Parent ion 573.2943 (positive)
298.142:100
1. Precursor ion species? [2M+Na]+
2. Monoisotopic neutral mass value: 275.1521
3. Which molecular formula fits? C16H21NO3
4. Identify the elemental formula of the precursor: C32H42N2NaO6+
5. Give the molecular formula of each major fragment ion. 298.142 C16H21NNaO3+
6. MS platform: Bruker timsTOF Pro 2
7. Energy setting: stepped 20/40/60 eV
8. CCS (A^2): 229.1
